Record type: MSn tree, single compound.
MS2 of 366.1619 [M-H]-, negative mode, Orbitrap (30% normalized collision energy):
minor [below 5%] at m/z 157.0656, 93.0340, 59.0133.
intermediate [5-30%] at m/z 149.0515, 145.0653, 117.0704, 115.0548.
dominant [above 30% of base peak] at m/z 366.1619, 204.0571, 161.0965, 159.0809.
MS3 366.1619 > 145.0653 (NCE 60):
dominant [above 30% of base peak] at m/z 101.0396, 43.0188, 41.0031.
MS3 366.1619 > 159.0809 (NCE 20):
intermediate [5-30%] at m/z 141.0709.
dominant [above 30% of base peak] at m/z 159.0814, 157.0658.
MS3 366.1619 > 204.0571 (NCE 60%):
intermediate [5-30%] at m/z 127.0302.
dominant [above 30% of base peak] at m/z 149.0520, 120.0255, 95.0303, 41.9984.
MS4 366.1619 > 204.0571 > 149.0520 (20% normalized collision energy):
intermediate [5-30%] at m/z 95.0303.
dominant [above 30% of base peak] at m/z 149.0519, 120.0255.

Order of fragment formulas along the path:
C21H21FN3O2- -(C11H12FN3O)-> C10H9O-
C21H21FN3O2- -(C10H10FN3O)-> C11H11O-
Q: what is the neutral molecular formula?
C21H22FN3O2
What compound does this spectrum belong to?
N-[(5-fluoro-1-methyl-1H-1,3-benzodiazol-2-yl)methyl]-4-phenyloxane-4-carboxamide
Structural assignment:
Cn1c(CNC(=O)C2(c3ccccc3)CCOCC2)nc2cc(F)ccc21
